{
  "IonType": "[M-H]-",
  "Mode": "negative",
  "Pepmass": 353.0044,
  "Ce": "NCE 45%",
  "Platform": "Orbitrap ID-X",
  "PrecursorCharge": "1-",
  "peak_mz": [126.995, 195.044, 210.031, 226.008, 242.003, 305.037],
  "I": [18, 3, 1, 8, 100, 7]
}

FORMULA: C19H11ClO3S
SMILES: O=C1C([S+]([O-])c2ccc(Cl)cc2)=C(O)c2cccc3cccc1c23
